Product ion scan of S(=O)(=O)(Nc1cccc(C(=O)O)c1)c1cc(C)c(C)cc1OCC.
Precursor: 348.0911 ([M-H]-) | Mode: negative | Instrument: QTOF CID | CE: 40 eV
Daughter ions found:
[135.045, 1.00];[183.012, 0.44] C8H7O3S-;[119.051, 0.30] C8H7O-;[213.059, 0.19] C10H13O3S-;[136.044, 0.12];[92.050, 0.09] C6H6N-;[149.097, 0.06] C10H13O-;[348.091, 0.04] C17H18NO5S-;[156.013, 0.02] C6H6NO2S-;[91.055, 0.02] C7H7-
